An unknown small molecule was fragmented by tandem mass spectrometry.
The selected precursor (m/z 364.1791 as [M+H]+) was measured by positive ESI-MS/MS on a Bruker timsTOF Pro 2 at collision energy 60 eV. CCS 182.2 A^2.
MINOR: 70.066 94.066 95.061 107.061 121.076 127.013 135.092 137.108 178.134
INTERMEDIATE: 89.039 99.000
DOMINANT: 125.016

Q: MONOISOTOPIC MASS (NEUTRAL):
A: 363.1714
Q: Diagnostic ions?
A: 125.016 = chlorobenzyl
Q: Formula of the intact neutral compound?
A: C19H26ClN3O2
Q: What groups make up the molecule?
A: alcohol, tertiary amine, benzene ring, piperidine, pyrazole, aryl chloride
Q: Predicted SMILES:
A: Cn1nccc1C1CCN(CC(O)COCc2ccccc2Cl)CC1
Q: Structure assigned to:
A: 1-[(2-chlorophenyl)methoxy]-3-[4-(1-methyl-1H-pyrazol-5-yl)piperidin-1-yl]propan-2-ol
